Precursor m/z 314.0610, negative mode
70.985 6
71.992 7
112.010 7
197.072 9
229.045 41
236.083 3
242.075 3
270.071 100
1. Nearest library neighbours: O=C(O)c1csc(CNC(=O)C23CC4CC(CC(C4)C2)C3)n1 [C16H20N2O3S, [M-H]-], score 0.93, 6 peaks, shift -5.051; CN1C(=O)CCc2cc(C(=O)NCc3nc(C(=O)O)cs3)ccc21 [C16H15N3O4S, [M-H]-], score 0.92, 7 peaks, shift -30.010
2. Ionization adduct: [M-H]-
3. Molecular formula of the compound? C15H13N3O3S
4. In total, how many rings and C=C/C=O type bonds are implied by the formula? 11
5. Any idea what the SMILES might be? Cn1ccc2c(C(=O)NCc3nc(C(=O)O)cs3)cccc21
6. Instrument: Bruker timsTOF Pro 2
7. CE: 20/40/60 eV combined
8. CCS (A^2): 177.4
